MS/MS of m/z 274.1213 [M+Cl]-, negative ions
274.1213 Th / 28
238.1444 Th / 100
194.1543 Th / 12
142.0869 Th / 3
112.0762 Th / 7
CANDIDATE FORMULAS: C11H23F2NS (-0.1 ppm), C13H21NO3 (-1.0 ppm), C8H22ClN5O (+2.6 ppm), C6H21N7OS (-3.9 ppm); 5 CHNOPSFCl formulas within 5 ppm
FORMULA: C13H21NO3
SMILES: C(=O)(NC1CCC(C(=O)O)CC1)C1CCCC1
INSTRUMENT: Orbitrap ID-X
COLLISION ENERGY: merged NCE 15/20/60
